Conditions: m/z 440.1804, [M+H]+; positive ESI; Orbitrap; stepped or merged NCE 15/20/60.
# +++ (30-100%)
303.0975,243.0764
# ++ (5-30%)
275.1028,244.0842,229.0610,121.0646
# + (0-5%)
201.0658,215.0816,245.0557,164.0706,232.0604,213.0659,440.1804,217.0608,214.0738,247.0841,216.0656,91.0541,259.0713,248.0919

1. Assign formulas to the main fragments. 303.0975 C15H15N2O5+; 275.1028 C14H15N2O4+; 244.0842 C13H12N2O3+; 243.0764 C13H11N2O3+; 229.0610 C12H9N2O3+
2. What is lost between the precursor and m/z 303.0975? C8H11NO
3. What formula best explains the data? C23H25N3O6
4. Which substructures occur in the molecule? amide, methoxy, benzene ring
5. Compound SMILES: c1(=O)ccc(-c2cc(OC)c(OC)c(OC)c2)nn1CC(=O)NCc1cccc(OC)c1
